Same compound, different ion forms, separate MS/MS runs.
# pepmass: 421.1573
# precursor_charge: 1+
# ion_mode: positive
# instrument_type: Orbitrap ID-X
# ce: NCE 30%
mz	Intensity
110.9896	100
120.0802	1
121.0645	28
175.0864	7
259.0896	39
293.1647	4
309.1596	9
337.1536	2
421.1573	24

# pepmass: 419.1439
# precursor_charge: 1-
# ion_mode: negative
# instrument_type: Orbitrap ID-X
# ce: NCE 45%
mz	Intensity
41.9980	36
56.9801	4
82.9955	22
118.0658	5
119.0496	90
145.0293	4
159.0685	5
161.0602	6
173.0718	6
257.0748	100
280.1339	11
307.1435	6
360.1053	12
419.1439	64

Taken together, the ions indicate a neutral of 420.1500 from 421.1573 as [M+H]+, 420.1512 from 419.1439 as [M-H]-.
{"formula": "C24H24N2O3S", "fragments": "from the [M+H]+ precursor, 309.1596 C19H21N2O2+; 259.0896 C14H15N2OS+; 175.0864 C10H11N2O+; 121.0645 C8H9O+; 110.9896 C5H3OS+", "smiles": "COc1ccc(CCC(=O)Nc2ccc3c(c2)CN(C(=O)c2cccs2)CC3)cc1"}
